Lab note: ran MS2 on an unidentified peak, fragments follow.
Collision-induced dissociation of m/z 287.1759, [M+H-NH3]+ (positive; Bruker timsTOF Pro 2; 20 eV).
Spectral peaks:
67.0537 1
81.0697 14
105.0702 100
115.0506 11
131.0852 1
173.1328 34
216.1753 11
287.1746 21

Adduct [M+H-NH3]+ -> M = 287.1759 + 16.0193 = 303.1952 Da
Mass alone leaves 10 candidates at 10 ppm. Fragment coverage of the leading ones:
C17H25N3O2 +1.6 ppm, 99%
C14H26FN3O3 -2.1 ppm, 72%
C10H22FN9O +6.7 ppm, 86%
C15H24F3N3 +9.7 ppm, 92%
Flag: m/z 115.0506 has no C15H24F3N3-derived formula; C17H25N3O2 gives C4H7N2O2+.
Given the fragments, C17H25N3O2 is the most plausible formula (+1.6 ppm; RDBE 7).
Breaking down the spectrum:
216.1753 C15H22N+, loss of C2HNO2
173.1328 C13H17+, loss of C4H6N2O2
115.0506 C4H7N2O2+, loss of C13H16
105.0702 C8H9+, loss of C9H14N2O2
81.0697 C6H9+, loss of C11H14N2O2
Possible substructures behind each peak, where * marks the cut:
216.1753 *C(C)NCC1(c2cccc(C)c2)CCCC1
173.1328 *CC1(c2cccc(C)c2)CCCC1
115.0506 *C(C)C(=O)NC(N)=O
81.0697 *CC1(*)CCCC1
Hence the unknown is Cc1cccc(C2(CNC(C)C(=O)NC(N)=O)CCCC2)c1, corresponding to C17H25N3O2.
